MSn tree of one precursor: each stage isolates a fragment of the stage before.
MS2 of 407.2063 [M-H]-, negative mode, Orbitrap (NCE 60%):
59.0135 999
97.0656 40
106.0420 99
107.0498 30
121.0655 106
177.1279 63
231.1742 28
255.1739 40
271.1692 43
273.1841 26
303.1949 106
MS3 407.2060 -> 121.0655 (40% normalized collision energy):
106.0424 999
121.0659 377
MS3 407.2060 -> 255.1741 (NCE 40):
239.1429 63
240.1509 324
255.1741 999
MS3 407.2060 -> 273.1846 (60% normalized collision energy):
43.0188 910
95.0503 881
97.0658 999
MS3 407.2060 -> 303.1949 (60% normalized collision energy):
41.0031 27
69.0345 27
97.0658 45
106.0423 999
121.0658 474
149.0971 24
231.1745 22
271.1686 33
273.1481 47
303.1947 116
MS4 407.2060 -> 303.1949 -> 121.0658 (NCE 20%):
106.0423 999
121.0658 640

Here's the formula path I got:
C22H31O7- -(C14H22O6)-> C8H9O-
C22H31O7- -(C4H8O6)-> C18H23O-
C22H31O7- -(C4H6O5)-> C18H25O2-
C22H31O7- -(C3H4O4)-> C19H27O3- -(C11H18O2)-> C8H9O-
Elemental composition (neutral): C22H32O7
Chemical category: Organoheterocyclic compounds > Naphthofurans
Give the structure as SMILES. CC(=O)OC1C(O)C2C(C)C3=CC(=O)OC3(O)CC2C2(C)CCCC(C)(CO)C12
